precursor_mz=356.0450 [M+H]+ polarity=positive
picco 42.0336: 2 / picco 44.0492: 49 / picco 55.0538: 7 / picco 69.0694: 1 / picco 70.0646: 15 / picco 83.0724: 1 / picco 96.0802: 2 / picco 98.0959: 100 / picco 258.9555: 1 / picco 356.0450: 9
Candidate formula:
C16H15Cl2NO4
Formula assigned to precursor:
C16H16Cl2NO4+
Which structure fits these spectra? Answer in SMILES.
CN1CCC(OC(=O)c2cc3cc(Cl)cc(Cl)c3oc2=O)CC1
Identified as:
6,8-Dichloro-2-oxo-2H-chromene-3-carboxylic acid 1-methyl-piperidin-4-yl ester
MS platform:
Orbitrap ID-X
CE:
45% (normalized)
